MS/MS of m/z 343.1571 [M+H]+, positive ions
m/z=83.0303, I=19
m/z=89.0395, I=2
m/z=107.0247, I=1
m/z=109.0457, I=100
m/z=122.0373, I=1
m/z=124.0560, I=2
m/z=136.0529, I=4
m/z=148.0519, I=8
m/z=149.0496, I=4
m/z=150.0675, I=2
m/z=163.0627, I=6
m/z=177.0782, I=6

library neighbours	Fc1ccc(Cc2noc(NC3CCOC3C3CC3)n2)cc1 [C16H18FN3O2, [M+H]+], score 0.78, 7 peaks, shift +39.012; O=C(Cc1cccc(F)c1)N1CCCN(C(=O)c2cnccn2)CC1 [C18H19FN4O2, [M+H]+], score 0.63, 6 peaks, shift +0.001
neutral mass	342.1492
candidate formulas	C18H19FN4O2 (+1.8 ppm), C16H24FN2O3P (-3.0 ppm), C13H22N6O3S (+7.1 ppm); 56 CHNOPSFCl formulas within 10 ppm
formula	C18H19FN4O2
precursor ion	C18H20FN4O2+
fragments	109.0457 C7H6F+
smiles	n1cnc(N(Cc2cccc(F)c2)CC2CCCO2)c2c(C)noc12
instrument	Bruker timsTOF Pro 2
collision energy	60 eV
ccs	180.5
